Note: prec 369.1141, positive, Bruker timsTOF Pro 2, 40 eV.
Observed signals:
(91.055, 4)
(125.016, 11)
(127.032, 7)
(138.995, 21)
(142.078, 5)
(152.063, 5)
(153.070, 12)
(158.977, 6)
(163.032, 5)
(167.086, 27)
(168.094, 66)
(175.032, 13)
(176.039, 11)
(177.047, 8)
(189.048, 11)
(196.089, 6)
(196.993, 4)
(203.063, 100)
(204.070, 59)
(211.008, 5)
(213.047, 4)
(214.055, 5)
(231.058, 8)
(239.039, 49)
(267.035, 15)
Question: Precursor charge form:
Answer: [M+H]+
Question: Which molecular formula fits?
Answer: C18H22Cl2N2O2
Question: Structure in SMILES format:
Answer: C(Cl)(=CC1C(C(=O)NC(C)CC(N)=O)C1(C)C)c1ccc(Cl)cc1
